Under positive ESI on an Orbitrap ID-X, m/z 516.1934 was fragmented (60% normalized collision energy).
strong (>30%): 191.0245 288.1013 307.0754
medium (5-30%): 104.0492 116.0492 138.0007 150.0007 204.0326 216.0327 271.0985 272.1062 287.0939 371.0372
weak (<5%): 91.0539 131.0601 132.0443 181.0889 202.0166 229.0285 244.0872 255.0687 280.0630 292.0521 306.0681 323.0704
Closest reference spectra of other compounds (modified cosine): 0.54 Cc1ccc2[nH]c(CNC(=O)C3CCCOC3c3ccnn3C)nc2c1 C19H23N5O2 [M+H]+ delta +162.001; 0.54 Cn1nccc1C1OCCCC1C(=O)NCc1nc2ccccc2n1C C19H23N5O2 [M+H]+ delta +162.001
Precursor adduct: [M+H]+
What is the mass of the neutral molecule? 515.1870
Which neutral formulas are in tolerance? C22H31F5NO5P (+0.2 ppm), C24H30ClN7O2S (-1.7 ppm), C22H29N9O2S2 (-4.7 ppm); 185 CHNOPSFCl formulas within 5 ppm
What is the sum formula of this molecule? C24H30ClN7O2S
Identify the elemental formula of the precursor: C24H31ClN7O2S+
What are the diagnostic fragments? 91.0539 = benzyl/tropylium
Propose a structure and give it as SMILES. CN1CCN(Cc2ccc(Nc3ncc(Cl)c(Nc4ccccc4S(=O)(=O)N(C)C)n3)cc2)CC1
Putative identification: Dubermatinib
